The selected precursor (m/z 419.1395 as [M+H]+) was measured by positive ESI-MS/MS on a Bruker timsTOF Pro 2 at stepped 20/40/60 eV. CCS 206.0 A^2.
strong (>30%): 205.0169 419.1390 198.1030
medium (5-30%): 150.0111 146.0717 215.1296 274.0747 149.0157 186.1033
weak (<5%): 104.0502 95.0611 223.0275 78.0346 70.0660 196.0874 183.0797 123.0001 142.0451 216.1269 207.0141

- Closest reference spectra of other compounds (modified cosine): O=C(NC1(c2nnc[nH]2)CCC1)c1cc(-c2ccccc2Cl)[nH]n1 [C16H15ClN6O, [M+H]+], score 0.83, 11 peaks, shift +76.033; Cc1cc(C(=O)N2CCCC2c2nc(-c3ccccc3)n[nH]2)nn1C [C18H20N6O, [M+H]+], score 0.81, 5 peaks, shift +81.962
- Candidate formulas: C14H25F2N2O8P (+1.4 ppm), C22H19ClN6O (+3.2 ppm), C19H22F4N2O2S (-3.8 ppm), C15H24FN6O3PS (-7.2 ppm), C16H24Cl2N6O3 (+8.4 ppm); 205 CHNOPSFCl formulas within 10 ppm
- Composition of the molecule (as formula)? C22H19ClN6O
- Give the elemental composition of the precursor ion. C22H20ClN6O+
- Inferred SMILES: c1cccc(-c2n[nH]c(C3CCCN3C(=O)c3cc(-c4ccccc4Cl)[nH]n3)n2)c1
